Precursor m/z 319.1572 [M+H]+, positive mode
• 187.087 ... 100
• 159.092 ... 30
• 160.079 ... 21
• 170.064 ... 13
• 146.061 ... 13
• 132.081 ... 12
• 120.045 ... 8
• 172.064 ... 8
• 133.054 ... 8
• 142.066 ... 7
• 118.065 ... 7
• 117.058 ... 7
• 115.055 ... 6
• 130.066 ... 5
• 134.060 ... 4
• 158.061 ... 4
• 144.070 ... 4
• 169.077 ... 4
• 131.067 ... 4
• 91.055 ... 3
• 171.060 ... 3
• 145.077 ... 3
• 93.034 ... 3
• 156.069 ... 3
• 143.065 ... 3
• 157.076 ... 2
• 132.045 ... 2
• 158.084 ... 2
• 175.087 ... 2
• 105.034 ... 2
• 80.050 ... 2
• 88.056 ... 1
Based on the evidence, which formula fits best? C16H19FN4O2. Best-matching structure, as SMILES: COc1ccccc1-n1nccc1CN1CC(F)CC1C(N)=O. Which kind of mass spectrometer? Bruker timsTOF Pro 2. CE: 40 eV. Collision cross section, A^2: 167.4.
